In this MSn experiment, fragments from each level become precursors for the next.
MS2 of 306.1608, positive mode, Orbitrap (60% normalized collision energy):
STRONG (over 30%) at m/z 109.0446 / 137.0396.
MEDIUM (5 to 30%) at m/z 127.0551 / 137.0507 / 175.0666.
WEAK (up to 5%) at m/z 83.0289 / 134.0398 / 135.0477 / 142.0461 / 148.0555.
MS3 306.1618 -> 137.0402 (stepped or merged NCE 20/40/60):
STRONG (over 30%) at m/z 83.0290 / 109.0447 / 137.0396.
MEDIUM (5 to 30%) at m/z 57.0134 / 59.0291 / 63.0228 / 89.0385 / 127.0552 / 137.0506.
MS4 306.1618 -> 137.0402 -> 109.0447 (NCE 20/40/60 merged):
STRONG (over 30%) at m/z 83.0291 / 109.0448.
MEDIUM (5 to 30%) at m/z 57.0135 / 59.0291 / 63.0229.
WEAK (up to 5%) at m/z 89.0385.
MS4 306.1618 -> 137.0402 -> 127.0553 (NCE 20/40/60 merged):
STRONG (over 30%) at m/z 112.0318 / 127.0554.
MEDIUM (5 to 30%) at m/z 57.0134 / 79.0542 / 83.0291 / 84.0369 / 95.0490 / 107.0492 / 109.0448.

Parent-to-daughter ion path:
C16H21FN3O2+ -(C8H15N3O)-> C8H6FO+ -(CO)-> C7H6F+
Precursor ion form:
[M+H]+
MolecularFormula:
C16H20FN3O2
Which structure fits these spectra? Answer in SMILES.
C1CC1NC(=O)N1CCN(C(=O)c2ccc(C)c(F)c2)CC1
